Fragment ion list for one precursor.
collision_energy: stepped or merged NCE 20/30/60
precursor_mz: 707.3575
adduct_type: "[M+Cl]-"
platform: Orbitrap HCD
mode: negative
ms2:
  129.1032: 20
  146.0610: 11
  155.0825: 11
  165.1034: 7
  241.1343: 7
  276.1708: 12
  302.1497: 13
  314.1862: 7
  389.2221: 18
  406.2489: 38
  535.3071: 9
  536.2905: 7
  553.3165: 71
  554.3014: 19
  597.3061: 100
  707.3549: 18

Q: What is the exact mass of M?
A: 672.3887
Q: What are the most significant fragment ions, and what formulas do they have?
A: 597.3061 C35H41N4O5-; 554.3014 C34H40N3O4-; 276.1708 C15H22N3O2-; 146.0610 C9H8NO-; 129.1032 C6H13N2O-
Q: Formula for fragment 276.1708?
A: C15H22N3O2-
Q: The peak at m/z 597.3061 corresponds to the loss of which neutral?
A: C4H11ClO
Q: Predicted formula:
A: C39H52N4O6
Q: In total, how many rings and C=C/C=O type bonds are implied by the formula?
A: 16
Q: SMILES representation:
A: CC(C)CC(NC(=O)C(Cc1ccccc1)CC(O)C(Cc1ccccc1)NC(=O)OC(C)(C)C)C(=O)NC(Cc1ccccc1)C(N)=O
